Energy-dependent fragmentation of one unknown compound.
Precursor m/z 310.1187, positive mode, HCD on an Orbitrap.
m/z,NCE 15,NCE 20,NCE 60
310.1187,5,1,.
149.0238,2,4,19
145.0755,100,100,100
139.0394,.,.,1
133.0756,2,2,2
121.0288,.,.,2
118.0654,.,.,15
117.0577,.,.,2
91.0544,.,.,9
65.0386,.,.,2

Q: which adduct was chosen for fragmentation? [M+H]+. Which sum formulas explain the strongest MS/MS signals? 149.0238 C8H5O3+, 145.0755 C9H9N2+, 118.0654 C8H8N+. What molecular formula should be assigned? C17H15N3O3. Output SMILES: c1ccc2c(c1)c(CNC(=O)c1ccc3c(c1)OCO3)nn2C.
